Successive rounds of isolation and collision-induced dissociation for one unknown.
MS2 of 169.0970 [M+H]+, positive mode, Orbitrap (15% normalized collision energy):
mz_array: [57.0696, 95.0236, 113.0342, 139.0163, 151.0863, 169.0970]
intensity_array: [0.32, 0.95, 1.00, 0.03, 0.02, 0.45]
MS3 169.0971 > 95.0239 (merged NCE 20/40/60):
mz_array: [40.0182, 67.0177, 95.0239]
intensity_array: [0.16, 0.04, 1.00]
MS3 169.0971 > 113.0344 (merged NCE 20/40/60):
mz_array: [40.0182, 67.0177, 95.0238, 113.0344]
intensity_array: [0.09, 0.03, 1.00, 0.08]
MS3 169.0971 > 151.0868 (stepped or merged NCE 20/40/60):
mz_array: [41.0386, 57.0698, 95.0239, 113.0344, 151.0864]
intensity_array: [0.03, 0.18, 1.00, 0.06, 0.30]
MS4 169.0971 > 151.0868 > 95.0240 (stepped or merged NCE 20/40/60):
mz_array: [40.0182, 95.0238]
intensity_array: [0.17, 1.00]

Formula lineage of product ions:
C8H13N2O2+ -(C4H10O)-> C4H3N2O+
C8H13N2O2+ -(C4H8)-> C4H5N2O2+
C8H13N2O2+ -(H2O)-> C8H11N2O+ -(C4H8)-> C4H3N2O+
Formula: C8H12N2O2
Name: 1-ISOBUTYL-1H-PYRAZOLE-5-CARBOXYLIC ACID
Smiles: CC(C)Cn1nccc1C(=O)O
